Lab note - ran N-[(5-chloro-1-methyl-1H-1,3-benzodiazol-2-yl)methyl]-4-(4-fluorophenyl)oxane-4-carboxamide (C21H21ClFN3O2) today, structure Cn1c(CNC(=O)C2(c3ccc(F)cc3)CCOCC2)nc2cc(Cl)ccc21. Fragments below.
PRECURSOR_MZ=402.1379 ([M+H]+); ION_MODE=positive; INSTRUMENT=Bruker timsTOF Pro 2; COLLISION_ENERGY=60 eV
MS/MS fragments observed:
mz,intensity,formula
179.0376,77,C9H8ClN2+
149.0770,52,C10H10F+
146.0533,19,C10H7F+
135.0611,24,C9H8F+
123.0614,31,C8H8F+
121.0455,73,C8H6F+
109.0455,100,C7H6F+
103.0548,13,
CCS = 194.8
